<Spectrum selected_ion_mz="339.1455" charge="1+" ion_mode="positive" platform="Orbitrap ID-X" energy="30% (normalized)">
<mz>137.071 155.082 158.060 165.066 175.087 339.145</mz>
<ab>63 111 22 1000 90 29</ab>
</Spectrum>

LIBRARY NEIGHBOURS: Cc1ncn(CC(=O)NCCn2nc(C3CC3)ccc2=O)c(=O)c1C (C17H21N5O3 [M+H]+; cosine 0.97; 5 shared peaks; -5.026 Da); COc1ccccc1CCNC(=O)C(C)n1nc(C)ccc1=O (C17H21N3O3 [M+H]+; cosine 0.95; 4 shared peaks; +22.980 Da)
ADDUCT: [M+H]+
CANDIDATE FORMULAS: C18H18N4O3 (+1.0 ppm), C18H26O2S2 (+2.4 ppm), C15H25ClF2N2S (-3.8 ppm), C17H22O7 (+4.9 ppm); 27 CHNOPSFCl formulas within 5 ppm
FORMULA: C18H18N4O3
RDBE: 12
SMILES: Cc1ncn(CC(=O)NCc2cncc(-c3ccco3)c2)c(=O)c1C
